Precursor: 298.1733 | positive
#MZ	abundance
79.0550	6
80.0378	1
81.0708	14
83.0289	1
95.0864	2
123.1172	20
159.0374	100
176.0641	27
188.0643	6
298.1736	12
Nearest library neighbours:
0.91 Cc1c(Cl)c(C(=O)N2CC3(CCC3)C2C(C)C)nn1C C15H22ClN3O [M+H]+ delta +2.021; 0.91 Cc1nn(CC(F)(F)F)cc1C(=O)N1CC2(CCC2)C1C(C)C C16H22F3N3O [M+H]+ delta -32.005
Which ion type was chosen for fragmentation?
[M+H-H2O]+
Enter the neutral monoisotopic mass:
315.1758
Which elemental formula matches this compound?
C15H23F2N3O2
Major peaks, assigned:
188.0643 C7H8F2N3O+, 176.0641 C6H8F2N3O+, 159.0374 C6H5F2N2O+, 123.1172 C9H15+, 81.0708 C6H9+
Propose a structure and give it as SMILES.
C1(O)(CNC(=O)c2cc(C(F)F)n(C)n2)CCC(C)(C)CC1
Instrument:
Bruker timsTOF Pro 2
CE:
20/40/60 eV combined
CCS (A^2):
176.9
